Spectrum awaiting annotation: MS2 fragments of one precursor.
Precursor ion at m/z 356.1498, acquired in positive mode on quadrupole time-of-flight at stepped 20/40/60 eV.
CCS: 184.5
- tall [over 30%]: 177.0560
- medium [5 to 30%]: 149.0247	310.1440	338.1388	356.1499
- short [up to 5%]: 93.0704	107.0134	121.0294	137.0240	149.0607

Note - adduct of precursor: [M+H]+. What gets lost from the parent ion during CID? H2O (water) to 338.1388; CH2O2 (formic acid (or H2O + CO)) to 310.1440. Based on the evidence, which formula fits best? C20H21NO5. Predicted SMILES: c1(C(=O)NCC(C)(C(=O)O)c2ccccc2)ccc2c(c1)OCCCO2.
